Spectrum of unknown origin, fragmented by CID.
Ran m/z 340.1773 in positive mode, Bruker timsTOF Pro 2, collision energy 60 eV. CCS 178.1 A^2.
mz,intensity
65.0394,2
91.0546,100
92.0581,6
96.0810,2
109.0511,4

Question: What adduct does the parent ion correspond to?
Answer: [M+H]+
Question: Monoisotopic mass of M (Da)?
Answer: 339.1695
Question: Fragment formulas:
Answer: 109.0511 C4H5N4+, 91.0546 C7H7+
Question: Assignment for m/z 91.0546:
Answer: C7H7+
Question: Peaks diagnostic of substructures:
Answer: 91.0546 = benzyl/tropylium
Question: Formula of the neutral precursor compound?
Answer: C18H21N5O2
Question: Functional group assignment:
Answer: alcohol, tertiary amine, benzene ring, piperidine, imidazole
Question: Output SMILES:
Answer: n1oc(CC2(O)CCCN(Cc3ccccc3)C2)nc1-c1ncc[nH]1
